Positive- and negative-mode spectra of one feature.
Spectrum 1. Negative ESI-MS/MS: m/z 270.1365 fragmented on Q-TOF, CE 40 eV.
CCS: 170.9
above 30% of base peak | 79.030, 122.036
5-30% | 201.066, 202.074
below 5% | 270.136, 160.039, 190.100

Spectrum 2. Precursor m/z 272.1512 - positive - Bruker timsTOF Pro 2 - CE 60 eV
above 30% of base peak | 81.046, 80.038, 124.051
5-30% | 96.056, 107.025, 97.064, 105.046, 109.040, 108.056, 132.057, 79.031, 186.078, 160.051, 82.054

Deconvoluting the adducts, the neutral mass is 271.1438 from 270.1365 as [M-H]-, 271.1439 from 272.1512 as [M+H]+.
1. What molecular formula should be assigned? C14H17N5O
2. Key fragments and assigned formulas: from the [M-H]- precursor, 202.074 C9H8N5O-, 201.066 C9H7N5O-, 122.036 C5H4N3O-, 79.030 C4H3N2-
3. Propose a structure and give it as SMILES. C1CCCC1n1ncc(NC(=O)c2ccnnc2)c1C
